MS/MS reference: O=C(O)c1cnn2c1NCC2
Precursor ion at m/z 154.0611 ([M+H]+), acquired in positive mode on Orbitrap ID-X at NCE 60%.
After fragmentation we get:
40.018:11; 42.034:24; 53.002:8; 53.038:97; 54.034:48; 55.018:12; 66.034:8; 67.018:17; 67.029:28; 69.044:21; 80.049:21; 81.044:48; 82.028:20; 93.008:8; 94.040:100; 108.055:8; 109.040:12; 110.035:20; 136.050:10; 154.061:23
